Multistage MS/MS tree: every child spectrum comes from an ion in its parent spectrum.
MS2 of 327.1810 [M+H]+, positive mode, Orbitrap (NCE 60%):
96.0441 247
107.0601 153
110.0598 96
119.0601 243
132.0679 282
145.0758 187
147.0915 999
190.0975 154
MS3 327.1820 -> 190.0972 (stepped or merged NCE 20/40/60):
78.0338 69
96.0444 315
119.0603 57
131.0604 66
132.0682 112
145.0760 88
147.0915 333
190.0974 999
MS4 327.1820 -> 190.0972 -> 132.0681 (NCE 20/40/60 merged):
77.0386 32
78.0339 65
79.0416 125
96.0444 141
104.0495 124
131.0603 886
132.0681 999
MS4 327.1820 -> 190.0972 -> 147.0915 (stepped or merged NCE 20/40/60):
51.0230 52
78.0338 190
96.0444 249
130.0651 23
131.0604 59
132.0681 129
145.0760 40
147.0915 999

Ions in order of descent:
C18H23N4O2+ -(C8H11NO)-> C10H12N3O+ -(C2H4NO)-> C8H8N2+
C18H23N4O2+ -(C8H11NO)-> C10H12N3O+ -(CHNO)-> C9H11N2+
1. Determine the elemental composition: C18H22N4O2
2. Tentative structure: CCOc1cccc(NC(=O)NC2CCN(c3ccccn3)C2)c1
